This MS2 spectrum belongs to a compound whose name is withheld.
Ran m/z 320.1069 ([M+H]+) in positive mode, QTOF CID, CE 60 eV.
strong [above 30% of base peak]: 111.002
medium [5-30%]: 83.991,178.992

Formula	C15H17N3O3S
Smiles	O=C(c1cnc2sccn2c1=O)N(CC1CCOC1)C1CC1
